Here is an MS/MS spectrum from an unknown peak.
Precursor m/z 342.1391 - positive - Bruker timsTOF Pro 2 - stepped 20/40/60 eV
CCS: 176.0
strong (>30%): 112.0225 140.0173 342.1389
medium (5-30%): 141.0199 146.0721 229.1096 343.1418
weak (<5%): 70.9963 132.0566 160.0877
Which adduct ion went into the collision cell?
[M+H]+
Determine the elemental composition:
C17H19N5OS
Suggested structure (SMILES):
C1CN(C(=O)c2sc(C)nc2C)CCCN1c1ncccc1C#N
